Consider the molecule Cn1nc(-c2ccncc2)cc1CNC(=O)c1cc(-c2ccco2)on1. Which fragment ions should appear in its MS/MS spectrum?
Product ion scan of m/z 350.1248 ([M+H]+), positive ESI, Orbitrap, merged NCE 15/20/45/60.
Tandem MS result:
172.0869|46(C10H10N3+) 173.0949|14(C10H11N3+) 187.0979|5(C10H11N4+) 215.0929|57(C11H11N4O+) 350.1243|100(C18H16N5O3+)
